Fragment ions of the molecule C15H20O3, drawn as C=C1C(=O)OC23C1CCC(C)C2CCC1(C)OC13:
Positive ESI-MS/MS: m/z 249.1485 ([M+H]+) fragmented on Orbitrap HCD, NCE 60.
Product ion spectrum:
| m/z | rel. int. | ion |
|---|---|---|
| 79.054 | 33 | C6H7+ |
| 91.054 | 79 | C7H7+ |
| 105.070 | 100 | C8H9+ |
| 117.070 | 47 | C9H9+ |
| 128.062 | 81 | C10H8+ |
| 129.070 | 40 | C10H9+ |
| 142.078 | 32 | C11H10+ |
| 143.085 | 70 | C11H11+ |
